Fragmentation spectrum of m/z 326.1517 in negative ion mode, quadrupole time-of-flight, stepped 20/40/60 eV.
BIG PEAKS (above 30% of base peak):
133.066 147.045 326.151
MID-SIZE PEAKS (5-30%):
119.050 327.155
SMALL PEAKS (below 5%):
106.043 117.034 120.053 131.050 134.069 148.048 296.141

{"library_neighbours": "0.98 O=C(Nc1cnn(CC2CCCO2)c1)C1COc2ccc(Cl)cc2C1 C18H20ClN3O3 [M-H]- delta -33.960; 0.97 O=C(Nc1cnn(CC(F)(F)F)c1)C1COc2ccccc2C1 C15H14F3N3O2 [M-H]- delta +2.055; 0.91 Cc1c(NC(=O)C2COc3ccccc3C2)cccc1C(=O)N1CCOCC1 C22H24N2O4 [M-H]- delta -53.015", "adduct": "[M-H]-", "neutral_mass": "327.1583", "candidate_formulas": "C18H21N3O3 (+2.1 ppm), C16H26NO4P (-3.0 ppm), C12H23F2N3O5 (-4.9 ppm), C10H26ClN7OS (-5.6 ppm), C13H30ClN3S2 (+6.1 ppm); 36 CHNOPSFCl formulas within 10 ppm", "formula": "C18H21N3O3", "fragments": "147.045 C9H7O2-, 133.066 C9H9O-, 119.050 C8H7O-", "smiles": "O=C(Nc1cnn(CC2CCCO2)c1)C1COc2ccccc2C1"}
